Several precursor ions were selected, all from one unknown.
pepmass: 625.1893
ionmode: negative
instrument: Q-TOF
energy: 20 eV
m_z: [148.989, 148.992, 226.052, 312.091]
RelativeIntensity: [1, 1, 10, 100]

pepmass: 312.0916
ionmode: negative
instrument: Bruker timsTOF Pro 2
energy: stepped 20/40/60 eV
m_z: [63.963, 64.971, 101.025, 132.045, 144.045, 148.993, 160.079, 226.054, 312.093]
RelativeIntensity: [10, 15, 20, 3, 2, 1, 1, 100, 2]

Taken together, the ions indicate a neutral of 313.0983 from 625.1893 as [2M-H]-, 313.0989 from 312.0916 as [M-H]-.
Formula	C14H19NO5S
Fragments	from the [2M-H]- precursor, 312.091 C14H18NO5S-
Smiles	C1Cc2ccc(OC)cc2CN1S(=O)(=O)CCCC(=O)O
